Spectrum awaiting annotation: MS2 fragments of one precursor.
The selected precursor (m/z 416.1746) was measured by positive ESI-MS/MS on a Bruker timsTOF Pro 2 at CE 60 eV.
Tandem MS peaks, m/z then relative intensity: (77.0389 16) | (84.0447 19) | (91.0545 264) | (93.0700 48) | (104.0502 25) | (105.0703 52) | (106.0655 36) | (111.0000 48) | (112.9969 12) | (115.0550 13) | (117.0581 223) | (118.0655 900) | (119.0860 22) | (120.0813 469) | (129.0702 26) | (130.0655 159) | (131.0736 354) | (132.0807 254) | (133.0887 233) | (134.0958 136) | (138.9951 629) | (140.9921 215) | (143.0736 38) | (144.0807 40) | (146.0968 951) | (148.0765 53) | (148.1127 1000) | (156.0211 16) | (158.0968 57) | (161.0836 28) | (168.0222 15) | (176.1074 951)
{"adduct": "[M+H]+", "formula": "C22H26ClN3O3", "groups": "amide, aniline nitrogen, benzene ring, morpholine, aryl chloride", "name": "3-[(4-chlorophenyl)formamido]-N-methyl-N-{[2-(morpholin-4-yl)phenyl]methyl}propanamide", "smiles": "CN(Cc1ccccc1N1CCOCC1)C(=O)CCNC(=O)c1ccc(Cl)cc1"}
